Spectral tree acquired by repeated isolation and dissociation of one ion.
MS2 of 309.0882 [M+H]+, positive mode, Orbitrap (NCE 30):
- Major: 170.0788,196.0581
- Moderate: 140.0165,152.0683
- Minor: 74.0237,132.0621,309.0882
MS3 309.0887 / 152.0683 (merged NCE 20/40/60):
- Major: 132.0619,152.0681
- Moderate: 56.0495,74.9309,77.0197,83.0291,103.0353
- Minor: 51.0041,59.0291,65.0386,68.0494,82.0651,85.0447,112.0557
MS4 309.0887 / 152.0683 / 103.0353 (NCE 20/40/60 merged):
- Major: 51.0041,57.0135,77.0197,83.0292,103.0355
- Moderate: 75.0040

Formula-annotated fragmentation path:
C12H16F3N2O2S+, minus C6H7NO2S gives C6H9F3N+, minus CH4FN gives C5H5F2+
1. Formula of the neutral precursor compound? C12H15F3N2O2S
2. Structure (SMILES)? Cc1cscc1NC(=O)N1CCC(O)(C(F)(F)F)CC1
